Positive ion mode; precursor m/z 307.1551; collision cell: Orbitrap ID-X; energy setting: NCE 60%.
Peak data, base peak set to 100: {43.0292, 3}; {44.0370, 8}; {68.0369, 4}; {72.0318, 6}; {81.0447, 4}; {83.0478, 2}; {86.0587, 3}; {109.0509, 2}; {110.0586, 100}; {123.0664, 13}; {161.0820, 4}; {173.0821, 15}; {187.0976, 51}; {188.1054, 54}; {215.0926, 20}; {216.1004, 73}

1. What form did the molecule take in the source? [M+H]+
2. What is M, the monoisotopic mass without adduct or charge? 306.1481
3. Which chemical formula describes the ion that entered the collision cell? C18H19N4O+
4. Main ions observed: 216.1004 C11H12N4O+; 188.1054 C10H12N4+; 110.0586 C4H6N4+
5. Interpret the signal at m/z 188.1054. C10H12N4+
6. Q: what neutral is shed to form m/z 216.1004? C7H7
7. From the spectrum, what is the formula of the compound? C18H18N4O
8. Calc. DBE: 12
9. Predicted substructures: benzene ring; pyrimidine
10. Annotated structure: c1cc(Cc2cnc(N)nc2N)ccc1OCc1ccccc1
